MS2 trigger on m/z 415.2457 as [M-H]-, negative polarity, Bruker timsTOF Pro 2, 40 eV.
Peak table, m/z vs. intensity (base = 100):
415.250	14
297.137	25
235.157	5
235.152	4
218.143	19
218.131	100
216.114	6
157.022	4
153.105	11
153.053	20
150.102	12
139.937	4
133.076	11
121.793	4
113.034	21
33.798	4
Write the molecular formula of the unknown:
C21H32N6O3
Which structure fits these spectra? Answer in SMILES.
CC(C)NC(=O)c1cnn2c1CC(CNC(=O)CCc1nc(C(C)(C)C)no1)CC2
